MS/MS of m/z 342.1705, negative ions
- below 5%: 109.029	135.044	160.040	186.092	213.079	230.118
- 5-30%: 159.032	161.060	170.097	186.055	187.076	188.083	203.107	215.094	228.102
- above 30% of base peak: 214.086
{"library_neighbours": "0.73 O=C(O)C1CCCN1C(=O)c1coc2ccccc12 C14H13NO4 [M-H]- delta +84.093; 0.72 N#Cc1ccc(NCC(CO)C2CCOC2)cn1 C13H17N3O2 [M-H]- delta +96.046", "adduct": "[M-H]-", "candidate_formulas": "C20H25NO4 (-1.7 ppm), C21H26FNS (+2.3 ppm), C11H24F3N7S (+3.4 ppm), C13H30FN3O2S2 (+4.2 ppm); 19 CHNOPSFCl formulas within 5 ppm", "formula": "C20H25NO4", "fragments": "215.094 C13H13NO2-; 214.086 C13H12NO2-; 188.083 C12H12O2-", "smiles": "c1(C2(C#N)CCC(C(=O)O)CC2)ccc(OC)c(OC2CCCC2)c1", "name": "Cilomilast", "instrument": "Orbitrap ID-X", "collision_energy": "60% (normalized)"}
